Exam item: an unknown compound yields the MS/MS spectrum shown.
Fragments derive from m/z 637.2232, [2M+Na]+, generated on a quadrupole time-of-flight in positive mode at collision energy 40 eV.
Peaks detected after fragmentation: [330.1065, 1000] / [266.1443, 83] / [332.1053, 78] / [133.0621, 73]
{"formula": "C12H19F2N3O2S", "smiles": "CN(c1ccn(C)n1)S(=O)(=O)CC1CCCCC1(F)F", "name": "1-(2,2-difluorocyclohexyl)-N-methyl-N-(1-methyl-1H-pyrazol-3-yl)methanesulfonamide"}
